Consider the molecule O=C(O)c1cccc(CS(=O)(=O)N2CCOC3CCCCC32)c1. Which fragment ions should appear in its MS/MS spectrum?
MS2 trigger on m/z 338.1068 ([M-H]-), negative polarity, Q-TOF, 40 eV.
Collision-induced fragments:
m/z 204.070, 100 C8H14NO3S- / 140.108, 6 C8H14NO- / 134.037, 15 C8H6O2- / 90.046, 5 C7H6- / 64.970, 3 HO2S-
